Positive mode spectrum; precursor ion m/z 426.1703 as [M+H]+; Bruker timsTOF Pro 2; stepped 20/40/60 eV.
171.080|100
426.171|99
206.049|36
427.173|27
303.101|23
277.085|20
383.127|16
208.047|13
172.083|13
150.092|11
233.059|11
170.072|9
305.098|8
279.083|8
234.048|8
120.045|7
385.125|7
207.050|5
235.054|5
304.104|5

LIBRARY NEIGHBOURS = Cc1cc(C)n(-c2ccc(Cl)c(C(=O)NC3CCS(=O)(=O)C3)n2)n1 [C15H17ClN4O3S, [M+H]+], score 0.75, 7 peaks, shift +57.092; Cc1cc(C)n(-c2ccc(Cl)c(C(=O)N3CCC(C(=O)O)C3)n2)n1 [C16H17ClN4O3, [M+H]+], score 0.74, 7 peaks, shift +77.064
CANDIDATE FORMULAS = C22H24ClN5O2 (+2.8 ppm), C25H28FNS2 (-4.0 ppm), C21H32NO2PS2 (+4.3 ppm), C25H22F3NO2 (+6.5 ppm), C13H25F2N9OS2 (+9.1 ppm); 157 CHNOPSFCl formulas within 10 ppm
FORMULA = C22H24ClN5O2
FRAGMENTS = 383.127 C20H20ClN4O2+; 303.101 C15H16ClN4O+; 277.085 C13H14ClN4O+; 206.049 C10H9ClN3+; 150.092 C9H12NO+
RDBE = 13
SMILES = n1c(C)cc(C)n1-c1ccc(Cl)c(C(=O)N2CCN(c3ccccc3OC)CC2)n1
